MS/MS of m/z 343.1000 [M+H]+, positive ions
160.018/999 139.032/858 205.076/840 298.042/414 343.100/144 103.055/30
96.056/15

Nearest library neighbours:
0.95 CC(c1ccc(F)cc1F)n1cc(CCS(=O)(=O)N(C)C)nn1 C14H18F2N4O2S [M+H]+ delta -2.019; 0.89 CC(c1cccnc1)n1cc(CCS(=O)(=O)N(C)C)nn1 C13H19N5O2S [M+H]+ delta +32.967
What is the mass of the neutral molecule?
342.0917
Determine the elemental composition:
C14H19ClN4O2S
Annotated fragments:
298.042 C12H13ClN3O2S+, 139.032 C8H8Cl+, 103.055 C8H7+
SMILES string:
O=S(=O)(CCc1cn(C(C)c2ccccc2Cl)nn1)N(C)C
Compound:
2-{1-[(1R)-1-(2-chlorophenyl)ethyl]-1H-1,2,3-triazol-4-yl}-N,N-dimethylethane-1-sulfonamide
Instrument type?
Bruker timsTOF Pro 2
Energy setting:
20 eV
CCS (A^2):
177.7
